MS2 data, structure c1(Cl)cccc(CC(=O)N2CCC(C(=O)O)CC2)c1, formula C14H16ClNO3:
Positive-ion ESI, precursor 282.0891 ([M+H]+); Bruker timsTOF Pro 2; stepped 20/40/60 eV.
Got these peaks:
MZ,Rel. Int.
282.090,600
236.084,25
130.087,827
125.016,999
112.076,500
99.000,67
94.065,62
89.039,132
84.081,283
Collision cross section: 164.0
